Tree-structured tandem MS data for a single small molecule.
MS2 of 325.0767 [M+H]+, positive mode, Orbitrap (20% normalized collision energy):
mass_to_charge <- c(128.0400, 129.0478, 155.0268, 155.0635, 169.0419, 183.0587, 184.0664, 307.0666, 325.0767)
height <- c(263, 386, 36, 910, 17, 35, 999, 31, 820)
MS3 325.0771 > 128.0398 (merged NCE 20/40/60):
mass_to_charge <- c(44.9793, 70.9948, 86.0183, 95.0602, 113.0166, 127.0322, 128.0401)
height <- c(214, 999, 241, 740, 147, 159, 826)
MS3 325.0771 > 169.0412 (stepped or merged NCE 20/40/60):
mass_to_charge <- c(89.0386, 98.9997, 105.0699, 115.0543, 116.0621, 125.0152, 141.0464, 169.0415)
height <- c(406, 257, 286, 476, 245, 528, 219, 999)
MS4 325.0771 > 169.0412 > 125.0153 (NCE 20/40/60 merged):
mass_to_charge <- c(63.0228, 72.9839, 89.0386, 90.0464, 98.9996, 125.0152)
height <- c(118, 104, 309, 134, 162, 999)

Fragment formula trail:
C15H18ClN2O2S+ -(C10H10ClO2)-> C5H8N2S+
C15H18ClN2O2S+ -(C6H8N2OS)-> C9H10ClO+ -(C2H4O)-> C7H6Cl+
Question: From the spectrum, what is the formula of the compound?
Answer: C15H17ClN2O2S
Question: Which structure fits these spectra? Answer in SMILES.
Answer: Cc1cc(Cl)ccc1OC(C)C(=O)Nc1nc(C)c(C)s1
